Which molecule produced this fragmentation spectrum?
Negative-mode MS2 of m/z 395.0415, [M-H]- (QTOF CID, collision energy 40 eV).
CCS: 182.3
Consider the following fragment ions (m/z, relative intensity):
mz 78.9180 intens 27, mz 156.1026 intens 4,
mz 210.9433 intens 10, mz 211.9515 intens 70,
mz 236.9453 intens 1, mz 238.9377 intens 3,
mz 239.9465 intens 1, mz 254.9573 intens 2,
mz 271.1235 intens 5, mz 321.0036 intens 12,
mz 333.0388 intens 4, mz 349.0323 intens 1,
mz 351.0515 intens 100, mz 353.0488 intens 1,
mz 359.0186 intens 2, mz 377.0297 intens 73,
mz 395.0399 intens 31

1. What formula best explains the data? C17H18BrFN2O3
2. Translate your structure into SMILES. O=C(O)CCC1CCCN(C(=O)c2cc3c(F)cc(Br)cc3[nH]2)C1
